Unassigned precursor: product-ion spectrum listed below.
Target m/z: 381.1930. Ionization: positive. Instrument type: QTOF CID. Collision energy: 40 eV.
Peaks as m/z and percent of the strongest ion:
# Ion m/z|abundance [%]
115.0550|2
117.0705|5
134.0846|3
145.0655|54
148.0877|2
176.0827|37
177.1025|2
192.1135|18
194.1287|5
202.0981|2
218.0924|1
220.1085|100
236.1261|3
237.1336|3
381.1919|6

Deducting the [M+H]+ adduct from the precursor gives 381.1930 - 1.0073 = 380.1857 Da.
Got 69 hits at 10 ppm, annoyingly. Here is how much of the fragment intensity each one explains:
C14H24N10OS +0.5 ppm, 100%
C18H25FN4O4 -0.7 ppm, 100%
C21H24N4O3 +2.3 ppm, 100%
Equal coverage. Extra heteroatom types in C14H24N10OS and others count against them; C21H24N4O3 stands (+2.3 ppm, RDBE 12).
Sub-formulas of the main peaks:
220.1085 C11H14N3O2+, loss of C10H11NO
194.1287 C10H16N3O+, loss of C11H9NO2
192.1135 C10H14N3O+, loss of C11H11NO2
176.0827 C9H10N3O+, loss of C12H15NO2
145.0655 C10H9O+, loss of C11H16N4O2
117.0705 C9H9+, loss of C12H16N4O3
In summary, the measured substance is CC(NC(=O)NCc1ccnc(N2CCOCC2)c1)c1cc2ccccc2o1, of composition C21H24N4O3.
